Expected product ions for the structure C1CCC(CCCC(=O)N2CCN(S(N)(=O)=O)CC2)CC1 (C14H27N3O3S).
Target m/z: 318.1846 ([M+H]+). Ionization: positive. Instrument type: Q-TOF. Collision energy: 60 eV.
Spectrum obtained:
65.039; 33 | 67.054; 269 | 69.070; 26 | 70.066; 24 | 77.039; 528 | 79.055; 431 | 81.070; 330 | 83.060; 48 | 85.076; 86 | 87.092; 1000 | 91.055; 368 | 93.071; 486 | 105.070; 80 | 107.086; 230 | 135.118; 91 | 149.039; 35.
